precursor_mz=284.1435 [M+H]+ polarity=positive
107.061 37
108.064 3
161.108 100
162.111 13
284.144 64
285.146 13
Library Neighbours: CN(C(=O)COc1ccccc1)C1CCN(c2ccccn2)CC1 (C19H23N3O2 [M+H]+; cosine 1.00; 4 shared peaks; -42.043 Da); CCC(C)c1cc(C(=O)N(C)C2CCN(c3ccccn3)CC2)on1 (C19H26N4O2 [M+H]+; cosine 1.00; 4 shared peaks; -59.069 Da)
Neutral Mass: 283.1354
Candidate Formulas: C13H21N3O2S (+2.7 ppm), C11H23FNO4P (+4.8 ppm), C15H19F2NO2 (-7.6 ppm), C14H22NO3P (+8.8 ppm); 19 CHNOPSFCl formulas within 10 ppm
Formula: C13H21N3O2S
Groups: sulfonamide; pyridine; piperidine
Smiles: CCN(C1CCN(c2ccccn2)CC1)S(C)(=O)=O
Instrument: Bruker timsTOF Pro 2
Collision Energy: 20 eV
Ccs: 160.0
